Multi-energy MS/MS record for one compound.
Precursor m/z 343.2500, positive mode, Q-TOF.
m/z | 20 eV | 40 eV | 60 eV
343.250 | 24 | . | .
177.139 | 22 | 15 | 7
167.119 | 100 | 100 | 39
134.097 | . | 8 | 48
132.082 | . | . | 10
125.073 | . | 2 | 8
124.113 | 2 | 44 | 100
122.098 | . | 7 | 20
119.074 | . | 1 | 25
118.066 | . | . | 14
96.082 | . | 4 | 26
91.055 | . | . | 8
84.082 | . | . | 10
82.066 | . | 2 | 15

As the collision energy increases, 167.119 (C9H15N2O+) gives way to 124.113 (C8H14N+) as the dominant ion.
How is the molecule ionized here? [M+H]+
Label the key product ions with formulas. 177.139 C11H17N2+, 167.119 C9H15N2O+, 134.097 C9H12N+, 124.113 C8H14N+, 122.098 C8H12N+, 119.074 C8H9N+, 118.066 C8H8N+, 96.082 C6H10N+
Neutral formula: C20H30N4O
Structure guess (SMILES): Cc1ccccc1N1CCN(C(=O)NC2CCN(C3CC3)CC2)CC1
